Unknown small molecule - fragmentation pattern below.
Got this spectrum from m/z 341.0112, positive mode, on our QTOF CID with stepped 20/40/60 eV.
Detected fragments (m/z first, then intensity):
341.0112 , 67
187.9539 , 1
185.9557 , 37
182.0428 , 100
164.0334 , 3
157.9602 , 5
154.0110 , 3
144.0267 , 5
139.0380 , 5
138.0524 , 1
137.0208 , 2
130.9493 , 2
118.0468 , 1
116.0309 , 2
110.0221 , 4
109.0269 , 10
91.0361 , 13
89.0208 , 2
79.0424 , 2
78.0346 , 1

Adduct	[M+H]+
Neutral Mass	340.0034
Precursor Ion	C11H13BrF3N2O2+
Fragments	182.0428 C6H7F3NO2+, 164.0334 C6H5F3NO+, 157.9602 C5H5BrN+, 139.0380 C5H6F3O+, 110.0221 C3H3F3N+, 109.0269 C4H4F3+, 91.0361 C4H5F2+
Formula	C11H12BrF3N2O2
Smiles	Cn1cc(Br)cc1C(=O)N1CCC(O)(C(F)(F)F)C1
Name	1-(4-bromo-1-methyl-1H-pyrrole-2-carbonyl)-3-(trifluoromethyl)pyrrolidin-3-ol
